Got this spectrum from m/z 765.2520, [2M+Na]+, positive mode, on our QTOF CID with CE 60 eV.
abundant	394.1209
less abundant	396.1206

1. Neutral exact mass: 371.1304
2. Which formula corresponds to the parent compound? C19H21N3O3S
3. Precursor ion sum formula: C38H42N6NaO6S2+
